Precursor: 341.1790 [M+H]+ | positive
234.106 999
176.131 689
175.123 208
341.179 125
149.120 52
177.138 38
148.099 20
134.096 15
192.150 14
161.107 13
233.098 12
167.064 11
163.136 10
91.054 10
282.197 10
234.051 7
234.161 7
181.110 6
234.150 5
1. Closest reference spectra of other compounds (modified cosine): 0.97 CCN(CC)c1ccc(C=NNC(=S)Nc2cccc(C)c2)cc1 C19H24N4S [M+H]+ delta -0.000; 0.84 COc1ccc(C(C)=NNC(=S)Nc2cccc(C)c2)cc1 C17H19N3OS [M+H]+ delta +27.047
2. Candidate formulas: C15H29FO5S (-0.7 ppm), C19H24N4S (-1.3 ppm), C14H28O9 (-4.7 ppm); 20 CHNOPSFCl formulas within 5 ppm
3. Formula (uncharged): C19H24N4S
4. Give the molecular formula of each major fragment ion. 234.106 C12H16N3S+, 177.138 C11H17N2+, 176.131 C11H16N2+, 175.123 C11H15N2+, 149.120 C10H15N+
5. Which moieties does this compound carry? aniline nitrogen, benzene ring
6. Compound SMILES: C(=S)(NCc1ccccc1)NN=Cc1ccc(N(CC)CC)cc1
7. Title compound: 4-(diethylamino)benzaldehyde N-benzylthiosemicarbazone
8. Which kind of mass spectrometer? Orbitrap ID-X
9. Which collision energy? 20% (normalized)
